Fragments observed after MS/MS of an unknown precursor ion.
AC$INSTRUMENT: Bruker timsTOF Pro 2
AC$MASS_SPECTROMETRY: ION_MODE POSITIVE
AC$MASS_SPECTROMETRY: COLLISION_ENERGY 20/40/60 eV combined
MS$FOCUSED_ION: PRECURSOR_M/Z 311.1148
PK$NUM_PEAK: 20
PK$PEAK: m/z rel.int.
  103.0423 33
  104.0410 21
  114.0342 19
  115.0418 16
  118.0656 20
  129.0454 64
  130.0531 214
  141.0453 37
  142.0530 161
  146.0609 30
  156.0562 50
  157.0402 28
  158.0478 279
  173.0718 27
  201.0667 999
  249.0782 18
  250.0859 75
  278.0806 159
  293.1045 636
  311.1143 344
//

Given [M+H]+, one obtains M = 311.1148 - 1.0073 = 310.1075 Da.
A 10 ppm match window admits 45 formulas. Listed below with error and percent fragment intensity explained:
C16H14N4O3 +3.0 ppm, 99%
C11H15ClN8O +5.8 ppm, 99%
C10H15N8O2P +6.3 ppm, 99%
Equal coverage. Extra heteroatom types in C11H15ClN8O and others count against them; C16H14N4O3 stands (+3.0 ppm, RDBE 12).
Fragment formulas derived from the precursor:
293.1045 C16H13N4O2+, loss of water (H2O)
201.0667 C11H9N2O2+, loss of C5H6N2O
158.0478 C9H6N2O+, loss of C7H9N2O2
142.0530 C9H6N2+, loss of C7H9N2O3
130.0531 C8H6N2+, loss of C8H9N2O3
Bond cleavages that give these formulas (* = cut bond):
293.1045 *c1ccncc1NC(=O)c1ccn(-c2ccc(OC)cc2)n1
201.0667 *C(=O)c1ccn(-c2ccc(OC)cc2)n1
158.0478 *Oc1ccc(-n2ccc(*)n2)cc1
142.0530 *c1ccc(-n2ccc(*)n2)cc1
The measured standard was N-(4-hydroxypyridin-3-yl)-1-(4-methoxyphenyl)-1H-pyrazole-3-carboxamide (C16H14N4O3), SMILES COc1ccc(-n2ccc(C(=O)Nc3cnccc3O)n2)cc1.
